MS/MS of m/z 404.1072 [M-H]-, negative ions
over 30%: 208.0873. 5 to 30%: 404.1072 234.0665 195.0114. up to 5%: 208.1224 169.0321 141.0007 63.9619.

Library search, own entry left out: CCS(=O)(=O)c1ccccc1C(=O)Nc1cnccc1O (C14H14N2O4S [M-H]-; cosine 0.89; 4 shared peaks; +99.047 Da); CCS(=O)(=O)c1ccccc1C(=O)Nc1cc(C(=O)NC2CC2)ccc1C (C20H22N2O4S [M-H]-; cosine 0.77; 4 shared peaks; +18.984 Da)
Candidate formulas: C22H19N3O3S (-0.6 ppm), C19H17F2N3O5 (+2.1 ppm), C22H22ClF2NS (+3.8 ppm); 83 CHNOPSFCl formulas within 5 ppm
So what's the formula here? C22H19N3O3S
Can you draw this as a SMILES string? CCS(=O)(=O)c1ccccc1C(=O)Nc1ccccc1-c1nc2ccccc2[nH]1
Instrument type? Orbitrap ID-X
CE: NCE 30%
